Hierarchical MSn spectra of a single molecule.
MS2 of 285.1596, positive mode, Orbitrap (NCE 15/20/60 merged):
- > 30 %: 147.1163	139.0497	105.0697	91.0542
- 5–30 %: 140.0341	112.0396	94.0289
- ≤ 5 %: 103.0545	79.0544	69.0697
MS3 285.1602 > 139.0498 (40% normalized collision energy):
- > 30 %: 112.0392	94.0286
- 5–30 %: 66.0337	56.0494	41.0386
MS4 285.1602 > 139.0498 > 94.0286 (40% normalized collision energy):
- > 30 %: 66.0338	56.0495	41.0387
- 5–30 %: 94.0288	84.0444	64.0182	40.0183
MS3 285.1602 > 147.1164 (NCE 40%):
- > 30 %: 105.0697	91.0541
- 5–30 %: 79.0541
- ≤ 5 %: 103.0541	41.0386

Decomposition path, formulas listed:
C17H21N2O2+ -(C11H14)-> C6H7N2O2+ -(CH3NO)-> C5H4NO+
C17H21N2O2+ -(C6H6N2O2)-> C11H15+
Fragmented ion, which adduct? [M+H]+
Empirical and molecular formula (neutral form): C17H20N2O2
Propose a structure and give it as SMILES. CC(C)(C)C(NC(=O)c1cccc(=O)[nH]1)c1ccccc1
